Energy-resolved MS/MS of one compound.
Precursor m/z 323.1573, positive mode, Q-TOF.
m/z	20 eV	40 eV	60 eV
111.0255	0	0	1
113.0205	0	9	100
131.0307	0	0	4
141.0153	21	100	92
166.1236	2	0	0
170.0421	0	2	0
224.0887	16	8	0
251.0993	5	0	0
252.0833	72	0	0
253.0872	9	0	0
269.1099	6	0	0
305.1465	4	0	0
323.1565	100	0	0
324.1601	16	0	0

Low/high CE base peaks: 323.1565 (C17H21F2N2O2+) / 113.0205 (C6H3F2+).
Ionization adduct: [M+H]+. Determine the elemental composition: C17H20F2N2O2. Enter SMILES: N(CC1CC1)C(=O)C1CCCN(C(=O)c2cc(F)cc(F)c2)C1.
